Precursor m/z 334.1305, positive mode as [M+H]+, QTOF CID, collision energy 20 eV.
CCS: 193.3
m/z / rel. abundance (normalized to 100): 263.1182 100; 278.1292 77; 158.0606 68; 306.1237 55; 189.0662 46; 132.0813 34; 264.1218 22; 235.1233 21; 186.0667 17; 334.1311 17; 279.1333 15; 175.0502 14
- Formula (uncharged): C18H15N5O2
- Detected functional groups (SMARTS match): amide; lactam; benzene ring
- Structure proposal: c1c(C)cccc1-n1cc(C(=O)Nc2ccc3c(c2)C(=O)NC3)nn1
